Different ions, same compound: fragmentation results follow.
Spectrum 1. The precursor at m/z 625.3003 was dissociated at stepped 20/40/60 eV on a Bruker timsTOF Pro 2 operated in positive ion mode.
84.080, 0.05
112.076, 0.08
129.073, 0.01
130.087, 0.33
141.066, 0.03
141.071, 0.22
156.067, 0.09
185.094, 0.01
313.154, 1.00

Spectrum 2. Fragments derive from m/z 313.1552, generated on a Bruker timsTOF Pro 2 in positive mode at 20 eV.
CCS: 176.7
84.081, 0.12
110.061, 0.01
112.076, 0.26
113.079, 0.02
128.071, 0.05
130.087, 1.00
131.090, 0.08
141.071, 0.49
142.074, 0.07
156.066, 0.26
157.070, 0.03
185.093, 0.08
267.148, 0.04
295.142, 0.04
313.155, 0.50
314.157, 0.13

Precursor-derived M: 312.1465 from 625.3003 as [2M+H]+; 312.1479 from 313.1552 as [M+H]+.
- Formula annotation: C18H20N2O3
- Label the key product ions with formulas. from the [M+H]+ precursor, 156.066 C7H10NO3+, 141.071 C11H9+, 130.087 C6H12NO2+, 112.076 C6H10NO+, 84.081 C5H10N+
- Molecular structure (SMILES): CC1(C(=O)O)CCN(C(=O)NCc2ccc3ccccc3c2)C1
- Name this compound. 3-methyl-1-{[(naphthalen-2-yl)methyl]carbamoyl}pyrrolidine-3-carboxylic acid
